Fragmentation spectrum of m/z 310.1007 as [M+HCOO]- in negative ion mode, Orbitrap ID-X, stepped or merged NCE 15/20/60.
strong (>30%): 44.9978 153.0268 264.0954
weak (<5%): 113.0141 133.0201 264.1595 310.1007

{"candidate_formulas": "C13H13F2N3O (-0.6 ppm), C10H20ClN3OS (+3.5 ppm), C16H12FN3 (+3.7 ppm), C8H11N9O2 (-4.0 ppm); 9 CHNOPSFCl formulas within 5 ppm", "formula": "C13H13F2N3O", "neutral_losses": "CH2O2 (formic acid from the adduct) to 264.0954", "groups": "amide; benzene ring; imidazole; aryl fluoride", "smiles": "Fc1cc2c(cc1F)ncn2CCC(=O)NC1CC1"}
